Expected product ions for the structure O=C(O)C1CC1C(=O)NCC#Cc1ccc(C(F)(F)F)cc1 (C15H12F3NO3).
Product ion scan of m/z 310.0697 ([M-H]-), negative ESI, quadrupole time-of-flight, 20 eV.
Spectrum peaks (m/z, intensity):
310.0701,1.00
266.0806,0.72
267.0637,0.36
223.0740,0.21
159.0429,0.14
111.0084,0.13
239.0689,0.13
198.0531,0.08
246.0743,0.08
210.0533,0.06
185.0581,0.06
214.0474,0.05
249.0525,0.04
94.0303,0.04
145.0278,0.04
